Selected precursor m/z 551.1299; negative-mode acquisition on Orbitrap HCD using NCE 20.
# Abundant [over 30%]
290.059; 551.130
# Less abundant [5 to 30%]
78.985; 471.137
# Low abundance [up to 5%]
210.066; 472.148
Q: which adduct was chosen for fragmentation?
[M-H]-
Which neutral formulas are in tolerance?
C27H31F2O4PS2 (+0.4 ppm), C24H27ClF5N2O3P (+0.7 ppm), C26H22F2N6O4S (-3.5 ppm), C26H28ClF3N4S2 (-4.4 ppm); 368 CHNOPSFCl formulas within 5 ppm
Neutral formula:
C26H22F2N6O4S
What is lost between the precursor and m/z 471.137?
CH4O2S
Rings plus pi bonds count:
18
Annotated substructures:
ketone, aniline nitrogen, sulfonamide, benzene ring, pyridine, indole, pyrazole
Propose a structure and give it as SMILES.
Cc1cc2cc(C(=O)c3cnn(-c4cnc(Oc5c(F)cccc5F)cc4C)c3N)[nH]c2cc1NS(C)(=O)=O
